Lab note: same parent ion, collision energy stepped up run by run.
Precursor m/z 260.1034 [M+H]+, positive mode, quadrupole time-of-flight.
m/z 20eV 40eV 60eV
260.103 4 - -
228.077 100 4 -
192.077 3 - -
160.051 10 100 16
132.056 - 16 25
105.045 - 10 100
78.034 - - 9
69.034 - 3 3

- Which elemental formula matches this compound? C13H13N3O3
- Proposed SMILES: C1(C(=O)Nc2nc3c(C(=O)OC)cccc3[nH]2)CC1
